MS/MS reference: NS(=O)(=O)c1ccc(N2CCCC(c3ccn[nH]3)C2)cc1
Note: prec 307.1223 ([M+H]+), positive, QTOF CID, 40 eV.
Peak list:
m/z 242.129 = 100; 226.134 = 62; 225.069 = 42; 198.104 = 21; 185.038 = 47; 161.084 = 35; 158.097 = 22; 149.095 = 20; 135.092 = 19; 133.078 = 22; 131.060 = 19; 121.077 = 22; 120.074 = 37; 119.069 = 44; 81.045 = 23.
